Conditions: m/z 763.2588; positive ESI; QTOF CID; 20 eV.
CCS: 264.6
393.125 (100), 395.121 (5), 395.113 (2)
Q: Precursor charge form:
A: [2M+Na]+
Q: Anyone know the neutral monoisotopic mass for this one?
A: 370.1351
Q: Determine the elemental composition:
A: C20H22N2O3S
